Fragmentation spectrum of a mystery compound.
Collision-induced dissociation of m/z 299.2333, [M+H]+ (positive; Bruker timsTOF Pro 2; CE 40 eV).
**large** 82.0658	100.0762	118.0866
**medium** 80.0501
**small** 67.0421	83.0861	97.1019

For [M+H]+ the neutral molecule weighs 299.2333 - 1.0073 = 298.2260.
10 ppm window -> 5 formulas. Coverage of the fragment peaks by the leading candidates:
C16H30N2O3 +1.3 ppm, 100%
C9H27FN8O2 +6.4 ppm, 46%
C14H27FN6 -7.0 ppm, 57%
C14H29F3N2O +9.5 ppm, 3%
With C16H30N2O3, the peak at m/z 118.0866 becomes C5H12NO2+; with C14H27FN6 it stays unassigned.
Formula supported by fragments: C16H30N2O3, +1.3 ppm, RDBE 3.
Given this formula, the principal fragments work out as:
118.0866 C5H12NO2+, loss of C11H19NO
100.0762 C5H10NO+, loss of C11H21NO2
83.0861 C6H11+, loss of C10H20N2O3
82.0658 C5H8N+, loss of C11H23NO3
80.0501 C5H6N+, loss of C11H25NO3
Taken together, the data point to (2S,4S)-4-hydroxy-2-(hydroxymethyl)-N-[4-(propan-2-yl)cycloheptyl]pyrrolidine-1-carboxamide (C16H30N2O3; CC(C)C1CCCC(NC(=O)N2CC(O)CC2CO)CC1).
